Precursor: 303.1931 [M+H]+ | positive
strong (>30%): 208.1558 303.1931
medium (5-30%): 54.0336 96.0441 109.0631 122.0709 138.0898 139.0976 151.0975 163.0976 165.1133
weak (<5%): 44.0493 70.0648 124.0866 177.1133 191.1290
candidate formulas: C17H25F3O (+0.2 ppm), C15H22N6O (+1.0 ppm), C14H26F4O2 (-3.5 ppm); 8 CHNOPSFCl formulas within 5 ppm
formula: C15H22N6O
precursor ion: C15H23N6O+
fragments: 208.1558 C10H18N5+; 165.1133 C8H13N4+; 109.0631 C5H7N3+
rdbe: 8
smiles: Cc1oncc1CN1CCN(c2ccc(N(C)C)nn2)CC1
instrument: Orbitrap ID-X
collision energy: merged NCE 20/45/60
